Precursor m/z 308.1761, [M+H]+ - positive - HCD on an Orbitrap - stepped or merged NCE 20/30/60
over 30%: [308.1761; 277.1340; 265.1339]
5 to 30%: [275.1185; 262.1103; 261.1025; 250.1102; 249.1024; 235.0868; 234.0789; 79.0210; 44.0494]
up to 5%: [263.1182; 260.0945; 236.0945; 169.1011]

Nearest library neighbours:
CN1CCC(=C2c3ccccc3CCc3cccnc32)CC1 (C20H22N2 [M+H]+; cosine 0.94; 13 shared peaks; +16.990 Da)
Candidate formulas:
C19H21N3O (+1.2 ppm), C17H26NO2P (-4.2 ppm), C9H22FN9S (-4.8 ppm); 9 CHNOPSFCl formulas within 5 ppm
Which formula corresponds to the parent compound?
C19H21N3O
What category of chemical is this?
Organoheterocyclic compounds > Benzazepines
Structure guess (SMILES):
CN1CCC(=C2c3ccccc3CCn3c(C=O)cnc32)CC1
Name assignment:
Alcaftadine
